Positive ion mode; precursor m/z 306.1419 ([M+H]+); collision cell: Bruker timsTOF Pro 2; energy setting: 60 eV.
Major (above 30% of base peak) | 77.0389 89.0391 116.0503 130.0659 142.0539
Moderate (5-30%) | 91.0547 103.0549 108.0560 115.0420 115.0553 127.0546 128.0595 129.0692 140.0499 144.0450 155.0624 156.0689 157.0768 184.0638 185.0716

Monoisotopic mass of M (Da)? 305.1340. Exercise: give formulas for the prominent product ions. 130.0659 C6H9FNO+, 116.0503 C5H7FNO+, 77.0389 C6H5+. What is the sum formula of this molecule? C16H17F2N3O. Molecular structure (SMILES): Cc1cc(C(=O)N(CC(F)F)C2CC2)nn1-c1ccccc1. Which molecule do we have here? N-cyclopropyl-N-(2,2-difluoroethyl)-5-methyl-1-phenyl-1H-pyrazole-3-carboxamide.
